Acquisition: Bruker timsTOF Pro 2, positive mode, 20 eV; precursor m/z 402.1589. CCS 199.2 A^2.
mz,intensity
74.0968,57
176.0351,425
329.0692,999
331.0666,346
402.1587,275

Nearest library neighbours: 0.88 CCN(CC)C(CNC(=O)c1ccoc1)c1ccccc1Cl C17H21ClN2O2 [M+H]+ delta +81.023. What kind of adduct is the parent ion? [M+H]+. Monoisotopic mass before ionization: 401.1506. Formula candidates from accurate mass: C21H24ClN3O3 (+2.5 ppm), C10H23F4N5O7 (-4.3 ppm), C16H21F6N3O2 (-5.4 ppm); 119 CHNOPSFCl formulas within 10 ppm. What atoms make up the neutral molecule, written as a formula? C21H24ClN3O3. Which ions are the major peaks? 329.0692 C17H14ClN2O3+, 176.0351 C9H6NO3+, 74.0968 C4H12N+. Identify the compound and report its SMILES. CCN(CC)C(CNC(=O)c1ccc2c(c1)OCC(=O)N2)c1ccccc1Cl.
